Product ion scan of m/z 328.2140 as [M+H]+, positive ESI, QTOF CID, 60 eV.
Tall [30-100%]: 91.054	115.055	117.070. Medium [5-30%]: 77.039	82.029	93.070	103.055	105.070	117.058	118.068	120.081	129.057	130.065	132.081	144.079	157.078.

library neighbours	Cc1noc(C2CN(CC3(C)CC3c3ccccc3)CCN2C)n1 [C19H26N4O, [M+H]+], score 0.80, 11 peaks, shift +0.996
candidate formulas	C18H25N5O (+2.5 ppm), C16H30N3O2P (-2.6 ppm), C17H30ClN3O (-3.1 ppm), C15H31F2NO2S (+7.2 ppm), C15H29N5OS (-7.8 ppm); 17 CHNOPSFCl formulas within 10 ppm
formula	C18H25N5O
fragments	130.065 C9H8N+, 117.070 C9H9+, 117.058 C8H7N+, 115.055 C9H7+, 105.070 C8H9+, 93.070 C7H9+, 91.054 C7H7+, 77.039 C6H5+
smiles	CC1CCN(Cc2ccc(CNC(=O)c3cnnn3C)cc2)CC1
